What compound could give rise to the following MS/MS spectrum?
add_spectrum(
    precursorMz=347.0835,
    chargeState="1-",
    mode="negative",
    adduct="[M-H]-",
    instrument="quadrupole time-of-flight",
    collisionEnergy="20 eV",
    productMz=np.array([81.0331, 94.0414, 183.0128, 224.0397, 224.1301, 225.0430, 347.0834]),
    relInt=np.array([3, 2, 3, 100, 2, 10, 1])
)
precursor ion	C15H13ClFN6O-
fragments	224.0397 C10H8ClFN3-
formula	C15H14ClFN6O
smiles	Cn1cc(NC(=O)Nc2ccnn2Cc2ccc(Cl)c(F)c2)cn1
